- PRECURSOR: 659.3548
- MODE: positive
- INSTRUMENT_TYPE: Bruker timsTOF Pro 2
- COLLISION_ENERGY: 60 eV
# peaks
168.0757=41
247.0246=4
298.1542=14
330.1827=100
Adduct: [2M+H]+
Neutral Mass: 329.1739
Formula: C18H23N3O3
Fragments: 330.1827 C18H24N3O3+, 298.1542 C17H20N3O2+, 168.0757 C7H10N3O2+
Smiles: COCc1nc(O)cc(N2CCC(CO)(c3ccccc3)CC2)n1
